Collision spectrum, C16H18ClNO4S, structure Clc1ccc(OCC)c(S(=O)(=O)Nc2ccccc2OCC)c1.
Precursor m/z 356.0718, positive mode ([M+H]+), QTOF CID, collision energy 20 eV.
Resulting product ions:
108.045 / 70 [C6H6NO+],
109.053 / 46 [C6H7NO+],
136.076 / 57 [C8H10NO+],
137.084 / 999 [C8H11NO+],
200.039 / 25 [C8H10NO3S+],
356.072 / 30 [C16H19ClNO4S+]
